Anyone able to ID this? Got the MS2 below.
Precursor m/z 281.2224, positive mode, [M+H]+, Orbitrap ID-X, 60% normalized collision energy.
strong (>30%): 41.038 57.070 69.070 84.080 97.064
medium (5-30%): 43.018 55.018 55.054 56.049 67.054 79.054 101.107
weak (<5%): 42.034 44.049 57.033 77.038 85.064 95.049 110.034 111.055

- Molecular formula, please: C16H28N2O2
- Enter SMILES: CC(C)CC(=O)N1CCC(NC(=O)C2CC2(C)C)CC1
